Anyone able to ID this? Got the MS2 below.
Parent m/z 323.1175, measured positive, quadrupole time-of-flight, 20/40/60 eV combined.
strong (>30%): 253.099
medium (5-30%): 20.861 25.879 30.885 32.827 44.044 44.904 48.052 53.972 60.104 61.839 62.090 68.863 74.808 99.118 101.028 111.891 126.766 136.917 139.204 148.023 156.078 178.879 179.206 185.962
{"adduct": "[M+H]+", "neutral_mass": "322.1100", "precursor_ion": "C14H19N4O3S+", "fragments": "156.078 C6H10N3O2+, 148.023 C8H6NS+", "formula": "C14H18N4O3S", "rdbe": "8", "groups": "amide; morpholine; thiazole", "smiles": "C(=O)(c1csc(CC(C)C)n1)N1CCOCC1c1ncon1"}
